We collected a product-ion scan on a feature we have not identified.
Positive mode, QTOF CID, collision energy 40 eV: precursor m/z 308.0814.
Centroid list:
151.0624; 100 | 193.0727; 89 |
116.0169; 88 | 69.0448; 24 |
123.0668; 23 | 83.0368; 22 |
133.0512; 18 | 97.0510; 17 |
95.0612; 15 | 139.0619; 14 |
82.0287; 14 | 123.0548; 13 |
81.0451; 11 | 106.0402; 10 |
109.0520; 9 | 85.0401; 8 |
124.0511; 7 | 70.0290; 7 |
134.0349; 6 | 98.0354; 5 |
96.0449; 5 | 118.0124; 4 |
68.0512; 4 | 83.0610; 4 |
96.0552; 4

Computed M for [M+H]+: 308.0814 - 1.0073 = 307.0741
Elemental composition C12H13N5O3S (+0.7 ppm, RDBE 9), picked from 60 formulas within 10 ppm.
Fragment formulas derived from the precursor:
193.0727 C8H9N4O2+, loss of C4H5NOS
151.0624 C6H7N4O+, loss of C6H7NO2S
139.0619 C5H7N4O+, loss of C7H7NO2S
133.0512 C6H5N4+, loss of C6H9NO3S
123.0668 C5H7N4+, loss of C7H7NO3S
116.0169 C4H6NOS+, loss of C8H8N4O2
95.0612 C5H7N2+, loss of C7H7N3O3S
82.0287 C4H4NO+, loss of C8H10N4O2S
69.0448 C3H5N2+, loss of C9H9N3O3S
All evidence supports C12H13N5O3S with the connectivity n1oc(C)nc1Cc1noc(CCn2c(C)csc2=O)n1.
